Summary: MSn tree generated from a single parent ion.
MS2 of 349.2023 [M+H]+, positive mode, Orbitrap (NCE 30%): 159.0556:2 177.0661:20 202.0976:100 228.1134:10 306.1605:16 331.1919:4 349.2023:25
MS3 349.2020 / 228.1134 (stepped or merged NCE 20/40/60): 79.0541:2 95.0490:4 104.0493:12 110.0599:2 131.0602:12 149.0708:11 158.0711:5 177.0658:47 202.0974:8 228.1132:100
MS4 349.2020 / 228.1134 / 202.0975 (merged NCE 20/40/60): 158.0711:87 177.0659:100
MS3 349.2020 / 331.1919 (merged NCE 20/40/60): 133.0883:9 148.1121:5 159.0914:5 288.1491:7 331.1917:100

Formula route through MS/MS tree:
C21H25N4O+, minus C8H11N gives C13H14N3O+, minus C2H2 gives C11H12N3O+
C21H25N4O+, minus H2O gives C21H23N4+
Give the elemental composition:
C21H24N4O
Putative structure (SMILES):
c1(C(=O)N2CCN(c3cccc(C)c3C)CC2)cn2ccc(C)cc2n1
